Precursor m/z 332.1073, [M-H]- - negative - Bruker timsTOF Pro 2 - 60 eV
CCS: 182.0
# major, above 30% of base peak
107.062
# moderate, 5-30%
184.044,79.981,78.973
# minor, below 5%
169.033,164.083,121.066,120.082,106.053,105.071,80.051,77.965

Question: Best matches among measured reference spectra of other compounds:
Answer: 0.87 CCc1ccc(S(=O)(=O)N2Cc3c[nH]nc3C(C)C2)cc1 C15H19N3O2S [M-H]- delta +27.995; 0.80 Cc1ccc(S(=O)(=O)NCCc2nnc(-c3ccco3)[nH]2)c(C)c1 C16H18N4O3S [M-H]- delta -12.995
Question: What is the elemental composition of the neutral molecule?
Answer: C16H19N3O3S
Question: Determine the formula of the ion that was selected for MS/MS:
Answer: C16H18N3O3S-
Question: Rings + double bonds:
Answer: 9
Question: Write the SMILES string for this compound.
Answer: Cc1ccc(C)c(S(=O)(=O)NCC(=O)Nc2ccc(C)nc2)c1
